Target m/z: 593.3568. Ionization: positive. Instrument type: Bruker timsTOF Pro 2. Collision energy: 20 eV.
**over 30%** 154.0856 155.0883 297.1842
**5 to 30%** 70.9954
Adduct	[2M+H]+
Neutral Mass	296.1736
Precursor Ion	C30H49N4O8+
Fragments	154.0856 C8H12NO2+
Formula	C15H24N2O4
Rdbe	5
Groups	carboxylic acid, amide, lactam, piperidine
Smiles	O=C(O)CC1CCN(C(=O)CN2CCCCCC2=O)CC1
